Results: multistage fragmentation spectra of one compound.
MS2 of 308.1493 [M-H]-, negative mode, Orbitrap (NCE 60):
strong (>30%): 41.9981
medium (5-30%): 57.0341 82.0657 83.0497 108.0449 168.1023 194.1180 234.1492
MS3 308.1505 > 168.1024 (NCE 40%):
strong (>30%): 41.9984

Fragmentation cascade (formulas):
C16H22NO5- -(C7H8O3)-> C9H14NO2-
- Formula: C16H23NO5
- Proposed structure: O=C(O)C12COCC1CN(C(=O)C1(C3CC3)CCOCC1)C2
- Name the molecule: rac-(3aR,6aR)-5-(4-cyclopropyloxane-4-carbonyl)-hexahydro-1H-furo[3,4-c]pyrrole-3a-carboxylic acid
